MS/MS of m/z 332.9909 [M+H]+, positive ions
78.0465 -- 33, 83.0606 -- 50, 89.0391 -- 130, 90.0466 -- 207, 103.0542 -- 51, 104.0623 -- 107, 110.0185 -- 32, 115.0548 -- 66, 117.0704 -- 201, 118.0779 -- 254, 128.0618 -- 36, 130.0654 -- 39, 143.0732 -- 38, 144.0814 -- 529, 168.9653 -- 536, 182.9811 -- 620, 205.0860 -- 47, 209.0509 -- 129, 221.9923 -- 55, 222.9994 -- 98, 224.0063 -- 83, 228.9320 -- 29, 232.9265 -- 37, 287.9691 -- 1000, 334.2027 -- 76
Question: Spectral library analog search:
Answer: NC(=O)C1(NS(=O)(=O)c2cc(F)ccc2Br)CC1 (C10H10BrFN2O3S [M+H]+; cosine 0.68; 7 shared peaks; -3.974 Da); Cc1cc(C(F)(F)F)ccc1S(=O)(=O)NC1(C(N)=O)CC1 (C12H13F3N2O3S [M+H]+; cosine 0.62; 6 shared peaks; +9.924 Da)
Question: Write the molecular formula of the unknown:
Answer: C11H13BrN2O3S
Question: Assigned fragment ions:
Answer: 287.9691 C10H11BrNO2S+, 209.0509 C10H11NO2S+, 168.9653 C7H6Br+, 90.0466 C7H6+, 89.0391 C7H5+
Question: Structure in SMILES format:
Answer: Cc1cc(Br)ccc1S(=O)(=O)NC1(C(N)=O)CC1
Question: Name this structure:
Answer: 1-(4-bromo-2-methylbenzenesulfonamido)cyclopropane-1-carboxamide
Question: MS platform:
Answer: Bruker timsTOF Pro 2
Question: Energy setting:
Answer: stepped 20/40/60 eV
Question: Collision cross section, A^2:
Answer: 190.1
